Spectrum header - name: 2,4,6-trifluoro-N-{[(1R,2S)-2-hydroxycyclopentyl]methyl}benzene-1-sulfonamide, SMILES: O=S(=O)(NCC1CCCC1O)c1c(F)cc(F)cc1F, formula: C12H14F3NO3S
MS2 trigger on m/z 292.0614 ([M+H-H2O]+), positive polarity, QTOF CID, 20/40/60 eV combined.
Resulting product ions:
MINOR (<5%): 292.0621 [C12H13F3NO2S+],178.9774 [C6H2F3OS+],211.9993 [C6H5F3NO2S+],96.0812 [C6H10N+]. MODERATE (5-30%): 131.0108 [C6H2F3+],81.0706 [C6H9+],81.0142,79.0549,159.0169,77.0395. MAJOR (>30%): 194.9728 [C6H2F3O2S+],147.0056,223.9993 [C7H5F3NO2S+],119.0107.
Collision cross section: 159.3
